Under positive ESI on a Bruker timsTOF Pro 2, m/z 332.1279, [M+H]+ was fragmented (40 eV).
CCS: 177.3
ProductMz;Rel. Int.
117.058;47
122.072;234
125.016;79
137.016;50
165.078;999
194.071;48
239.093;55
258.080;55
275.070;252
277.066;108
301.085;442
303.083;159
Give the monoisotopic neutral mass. 331.1200. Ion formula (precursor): C16H19ClN5O+. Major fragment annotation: 301.085 C15H14ClN4O+, 275.070 C13H12ClN4O+, 239.093 C13H11N4O+, 125.016 C7H6Cl+, 122.072 C6H8N3+. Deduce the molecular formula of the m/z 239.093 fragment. C13H11N4O+. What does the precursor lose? CH5N (methylamine) to 301.085. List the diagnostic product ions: 125.016 = chlorobenzyl. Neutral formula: C16H18ClN5O. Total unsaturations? 10. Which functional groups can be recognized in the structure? amide; tertiary amine; aniline nitrogen; benzene ring; piperazine; aryl chloride. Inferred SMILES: CN1CCN(c2ccc(C(N)=O)nn2)CC1c1ccccc1Cl.
